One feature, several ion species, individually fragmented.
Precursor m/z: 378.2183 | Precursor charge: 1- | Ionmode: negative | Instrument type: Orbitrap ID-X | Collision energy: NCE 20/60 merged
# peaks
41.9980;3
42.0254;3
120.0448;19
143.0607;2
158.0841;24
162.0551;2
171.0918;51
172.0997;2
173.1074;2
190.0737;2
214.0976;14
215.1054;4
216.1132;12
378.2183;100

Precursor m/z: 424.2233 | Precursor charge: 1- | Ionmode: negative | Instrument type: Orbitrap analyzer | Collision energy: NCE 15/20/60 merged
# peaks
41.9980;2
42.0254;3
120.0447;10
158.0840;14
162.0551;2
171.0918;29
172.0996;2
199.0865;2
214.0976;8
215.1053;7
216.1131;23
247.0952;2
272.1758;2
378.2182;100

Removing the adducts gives 379.2256 from 378.2183 as [M-H]-, 379.2251 from 424.2233 as [M+HCOO]-.
Formula	C23H29N3O2
Fragments	from the [M+HCOO]- precursor, 378.2182 C23H28N3O2-; 216.1131 C12H14N3O-; 171.0918 C11H11N2-; 158.0840 C10H10N2-; 120.0447 C7H6NO-
Name	N-[(4-BUTOXYPHENYL)METHYL]-3-(2-ETHYL-1H-1,3-BENZODIAZOL-5-YL)PROPANAMIDE
Smiles	CCCCOc1ccc(CNC(=O)CCc2ccc3nc(CC)[nH]c3c2)cc1
